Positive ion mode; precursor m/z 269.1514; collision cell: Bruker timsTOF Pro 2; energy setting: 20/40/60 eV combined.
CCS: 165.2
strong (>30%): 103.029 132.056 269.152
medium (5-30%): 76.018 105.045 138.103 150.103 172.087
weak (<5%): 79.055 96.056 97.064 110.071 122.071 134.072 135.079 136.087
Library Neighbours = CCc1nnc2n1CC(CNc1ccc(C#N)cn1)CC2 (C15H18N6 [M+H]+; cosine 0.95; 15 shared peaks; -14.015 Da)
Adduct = [M+H]+
Neutral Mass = 268.1436
Candidate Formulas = C12H25ClO4 (-0.1 ppm), C14H16N6 (+1.8 ppm), C8H21ClN6O2 (+10.0 ppm); 18 CHNOPSFCl formulas within 10 ppm
Formula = C14H16N6
Fragments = 172.087 C10H10N3+, 150.103 C8H12N3+, 132.056 C7H6N3+, 105.045 C6H5N2+, 103.029 C6H3N2+
Smiles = Cc1nnc2n1CC(CNc1ccc(C#N)cn1)CC2
